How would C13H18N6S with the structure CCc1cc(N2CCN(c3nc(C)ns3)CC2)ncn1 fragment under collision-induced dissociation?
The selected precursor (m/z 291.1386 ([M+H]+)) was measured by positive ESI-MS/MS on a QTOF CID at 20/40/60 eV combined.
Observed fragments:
above 30% of base peak:
150.1032	291.1393
5-30%:
100.0219	106.0657	123.0901	127.0330	161.0947	168.0596	176.1188	218.1406
below 5%:
80.0499	94.0528	107.0619	108.0685	109.0751	135.0804	136.0868	142.0439	148.0873
